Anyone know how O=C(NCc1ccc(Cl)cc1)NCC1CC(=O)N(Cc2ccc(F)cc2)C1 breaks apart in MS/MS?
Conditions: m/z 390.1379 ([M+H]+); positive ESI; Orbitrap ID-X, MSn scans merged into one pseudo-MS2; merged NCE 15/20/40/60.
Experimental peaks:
strong (>30%): 109.0446 125.0150 223.1241
medium (5-30%): 57.0135 83.0290 89.0384 390.1376
weak (<5%): 63.0229
